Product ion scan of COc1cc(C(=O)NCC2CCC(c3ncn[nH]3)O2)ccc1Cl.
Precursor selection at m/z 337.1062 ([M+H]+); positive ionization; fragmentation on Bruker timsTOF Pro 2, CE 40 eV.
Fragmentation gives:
77.0397 : 37 / 98.0359 : 37 / 111.0008 : 44 / 125.9877 : 47 / 134.0722 : 86 / 141.0110 : 221 / 152.0827 : 69 / 169.0057 : 999
CCS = 182.2
